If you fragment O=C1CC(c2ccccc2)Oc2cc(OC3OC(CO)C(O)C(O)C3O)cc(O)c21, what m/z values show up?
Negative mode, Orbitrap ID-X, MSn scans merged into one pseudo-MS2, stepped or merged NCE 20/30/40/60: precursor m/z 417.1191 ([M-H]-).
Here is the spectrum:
Large (above 30% of base peak)	255.066 [C15H11O4-]
Medium (5-30%)	151.004 [C7H3O4-] / 65.003 [C4HO-] / 171.045 / 107.014 [C6H3O2-] / 279.066 [C17H11O4-] / 63.024 [C5H3-] / 145.066 / 213.056 [C13H9O3-] / 83.014 [C4H3O2-] / 119.050 [C8H7O-]
Small (below 5%)	211.077 [C14H11O2-] / 41.003 [C2HO-] / 169.066 [C12H9O-] / 175.004 [C9H3O4-] / 135.009 [C7H3O3-] / 187.077 [C12H11O2-] / 68.998 [C3HO2-] / 172.053 / 417.120 [C21H21O9-]
